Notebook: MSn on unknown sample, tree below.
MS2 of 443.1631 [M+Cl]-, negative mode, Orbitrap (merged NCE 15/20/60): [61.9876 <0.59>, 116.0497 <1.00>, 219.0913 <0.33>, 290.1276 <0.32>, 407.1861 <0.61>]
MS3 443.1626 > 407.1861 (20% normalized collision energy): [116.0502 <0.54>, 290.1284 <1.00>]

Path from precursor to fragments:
C26H24ClN4O- -(ClH)-> C26H23N4O-
Q: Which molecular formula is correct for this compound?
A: C26H24N4O
Q: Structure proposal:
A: O=C(CCn1ccc2ccccc21)NC(Cc1ccccc1)c1nc2ccccc2[nH]1
